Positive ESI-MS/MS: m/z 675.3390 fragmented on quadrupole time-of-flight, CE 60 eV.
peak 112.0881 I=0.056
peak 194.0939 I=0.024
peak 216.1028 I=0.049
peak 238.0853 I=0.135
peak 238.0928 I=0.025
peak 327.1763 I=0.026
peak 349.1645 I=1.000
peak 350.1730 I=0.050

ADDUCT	[2M+Na]+
FORMULA	C18H22N4O2
PRECURSOR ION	C36H44N8NaO4+
FRAGMENTS	349.1645 C18H22N4NaO2+, 216.1028 C13H14NO2+, 112.0881 C5H10N3+
GROUPS	amide, lactam, benzene ring, pyrazole
SMILES	Cc1cccc(N2CC(C(=O)Nc3[nH]nc(C)c3C)CC2=O)c1C
